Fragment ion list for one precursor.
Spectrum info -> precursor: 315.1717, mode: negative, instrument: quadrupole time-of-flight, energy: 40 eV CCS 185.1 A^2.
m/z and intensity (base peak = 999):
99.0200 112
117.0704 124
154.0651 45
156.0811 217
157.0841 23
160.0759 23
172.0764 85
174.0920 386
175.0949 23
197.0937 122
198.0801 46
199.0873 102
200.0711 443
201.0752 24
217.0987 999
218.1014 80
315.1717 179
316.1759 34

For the [M-H]- case the neutral comes to 315.1717 + 1.0073 = 316.1790 Da.
Mass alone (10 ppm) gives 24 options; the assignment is C18H24N2O3, error +0.9 ppm, RDBE 8.
Major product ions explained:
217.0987 C12H13N2O2-, loss of C6H10O
200.0711 C12H10NO2-, loss of C6H13NO
197.0937 C9H13N2O3-, loss of C9H10
174.0920 C11H12NO-, loss of C7H11NO2
156.0811 C11H10N-, loss of C7H13NO3
117.0704 C9H9-, loss of C9H14N2O3
99.0200 C3H3N2O2-, loss of C15H20O
Cleavage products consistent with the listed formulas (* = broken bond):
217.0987 *NC(=O)CNC(=O)c1ccc2c(c1)CCC2
200.0711 *C(=O)CNC(=O)c1ccc2c(c1)CCC2
197.0937 *C(=O)NCC(=O)NCC1CCCC1O
174.0920 *CNC(=O)c1ccc2c(c1)CCC2
Everything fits 2-[(2,3-dihydro-1H-inden-5-yl)formamido]-N-[(2-hydroxycyclopentyl)methyl]acetamide, C18H24N2O3, SMILES O=C(CNC(=O)c1ccc2c(c1)CCC2)NCC1CCCC1O.
